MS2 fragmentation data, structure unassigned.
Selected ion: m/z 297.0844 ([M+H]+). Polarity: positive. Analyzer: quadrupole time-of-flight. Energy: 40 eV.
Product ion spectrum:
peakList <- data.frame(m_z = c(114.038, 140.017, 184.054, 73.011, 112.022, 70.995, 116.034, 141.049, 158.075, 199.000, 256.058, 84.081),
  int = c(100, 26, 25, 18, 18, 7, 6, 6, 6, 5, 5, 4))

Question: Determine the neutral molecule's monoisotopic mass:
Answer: 296.0766
Question: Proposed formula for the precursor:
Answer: C12H17N4OS2+
Question: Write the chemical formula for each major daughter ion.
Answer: 184.054 C7H10N3OS+; 158.075 C6H12N3S+; 141.049 C6H9N2S+; 140.017 C6H6NOS+; 114.038 C5H8NS+; 112.022 C5H6NS+
Question: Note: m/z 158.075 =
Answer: C6H12N3S+
Question: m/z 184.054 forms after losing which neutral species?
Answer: C5H7NS
Question: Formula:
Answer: C12H16N4OS2
Question: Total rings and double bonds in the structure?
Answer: 7
Question: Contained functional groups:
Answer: amide, thiazole
Question: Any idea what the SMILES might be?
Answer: Cc1nc(C)c(C(=O)Nc2nnc(CC(C)C)s2)s1
